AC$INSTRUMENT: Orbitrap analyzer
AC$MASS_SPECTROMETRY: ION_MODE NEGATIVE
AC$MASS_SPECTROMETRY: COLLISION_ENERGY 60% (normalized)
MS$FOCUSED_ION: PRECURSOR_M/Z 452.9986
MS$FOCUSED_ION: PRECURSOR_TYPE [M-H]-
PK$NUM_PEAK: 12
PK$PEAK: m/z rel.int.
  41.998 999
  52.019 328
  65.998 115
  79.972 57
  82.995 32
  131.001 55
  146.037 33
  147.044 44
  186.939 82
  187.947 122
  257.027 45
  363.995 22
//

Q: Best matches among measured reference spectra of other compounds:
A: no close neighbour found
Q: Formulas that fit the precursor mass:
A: C18H15ClN2O6S2 (-0.3 ppm), C9H16F5N2O7PS2 (+0.5 ppm), C17H10ClF2N4O5P (+2.9 ppm); 213 CHNOPSFCl formulas within 5 ppm
Q: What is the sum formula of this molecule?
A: C18H15ClN2O6S2
Q: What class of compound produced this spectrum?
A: Benzodioxoles
Q: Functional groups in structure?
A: ketone, sulfonamide, benzene ring, thiophene, aryl chloride
Q: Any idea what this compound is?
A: Sitaxsentan
Q: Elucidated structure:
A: Cc1cc2c(cc1CC(=O)c1sccc1S(=O)(=O)Nc1onc(C)c1Cl)OCO2
